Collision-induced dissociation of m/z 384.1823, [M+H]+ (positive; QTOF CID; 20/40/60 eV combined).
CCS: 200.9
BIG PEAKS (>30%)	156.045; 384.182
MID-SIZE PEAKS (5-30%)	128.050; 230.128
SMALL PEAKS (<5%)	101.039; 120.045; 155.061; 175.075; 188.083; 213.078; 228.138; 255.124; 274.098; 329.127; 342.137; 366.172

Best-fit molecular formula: C23H21N5O
Translate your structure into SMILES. O=C(Nc1ccc(-c2nnc3n2CCCCC3)cc1)c1cccc2cccnc12
